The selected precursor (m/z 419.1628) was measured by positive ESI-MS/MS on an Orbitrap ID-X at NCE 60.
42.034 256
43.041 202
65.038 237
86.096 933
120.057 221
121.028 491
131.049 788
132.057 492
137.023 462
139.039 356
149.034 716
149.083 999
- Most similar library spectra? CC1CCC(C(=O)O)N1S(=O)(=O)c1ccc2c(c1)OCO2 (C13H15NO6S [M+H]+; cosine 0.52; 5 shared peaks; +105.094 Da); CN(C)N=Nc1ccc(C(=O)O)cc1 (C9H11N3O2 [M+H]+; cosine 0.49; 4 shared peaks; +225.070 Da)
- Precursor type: [M+H]+
- Formulas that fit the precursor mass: C16H33Cl2N2O4P (+0.1 ppm), C15H27N6O4PS (+0.7 ppm), C21H26N2O5S (-1.7 ppm); 85 CHNOPSFCl formulas within 5 ppm
- Empirical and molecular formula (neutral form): C21H26N2O5S
- What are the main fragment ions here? 149.083 C9H11NO+, 132.057 C9H8O+, 131.049 C9H7O+, 121.028 C7H5O2+, 86.096 C5H12N+
- Give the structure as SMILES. COc1ccccc1C(CNS(=O)(=O)c1ccc2c(c1)OCO2)N1CCCCC1
